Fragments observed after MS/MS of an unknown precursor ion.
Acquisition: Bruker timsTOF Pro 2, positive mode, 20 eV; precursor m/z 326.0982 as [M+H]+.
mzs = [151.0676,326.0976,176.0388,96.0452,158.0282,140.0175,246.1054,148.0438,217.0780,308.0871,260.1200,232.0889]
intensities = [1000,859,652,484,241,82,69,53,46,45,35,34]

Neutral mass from [M+H]+: 326.0982 - 1.0073 = 325.0909 Da.
With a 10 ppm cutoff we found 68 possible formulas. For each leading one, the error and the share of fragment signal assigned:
C11H17F2N3O4S +0.4 ppm, 100%
C16H20ClNO2S +1.8 ppm, 100%
C15H20NO3PS +2.4 ppm, 100%
C14H19N3O2S2 -2.9 ppm, 100%
C14H16FN3O3S +3.9 ppm, 100%
Tie-break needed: C14H16FN3O3S = C14H19N3O2S2 on fragment coverage. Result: C14H16FN3O3S (+3.9 ppm, RDBE 8).
Can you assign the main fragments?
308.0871 C14H15FN3O2S+, loss of water (H2O)
260.1200 C14H15FN3O+, loss of H2O2S
217.0780 C12H10FN2O+, loss of C2H7NO2S
151.0676 C8H8FN2+, loss of C6H9NO3S
148.0438 C5H10NO2S+, loss of C9H7FN2O
Fragments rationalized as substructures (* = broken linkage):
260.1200 *CCNCC(*)Cc1nc(-c2ccc(C)cc2F)no1
217.0780 *CC(*)Cc1nc(-c2ccc(C)cc2F)no1
148.0438 *CC1CNCCS1(=O)=O
It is 2-{[3-(2-fluoro-4-methylphenyl)-1,2,4-oxadiazol-5-yl]methyl}-1lambda6-thiomorpholine-1,1-dione, C14H16FN3O3S; SMILES string Cc1ccc(-c2noc(CC3CNCCS3(=O)=O)n2)c(F)c1.
